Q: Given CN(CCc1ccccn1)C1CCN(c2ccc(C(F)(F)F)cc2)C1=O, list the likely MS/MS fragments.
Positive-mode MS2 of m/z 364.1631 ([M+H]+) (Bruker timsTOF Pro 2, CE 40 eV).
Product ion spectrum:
30-100%: m/z 243.111 [C12H14F3N2+] / 271.106 [C13H14F3N2O+]
5-30%: m/z 70.066 [C4H8N+] / 72.082 [C4H10N+] / 172.037 [C8H5F3N+] / 200.069 [C10H9F3N+] / 228.064 [C11H9F3NO+]
0-5%: m/z 106.065 [C7H8N+]
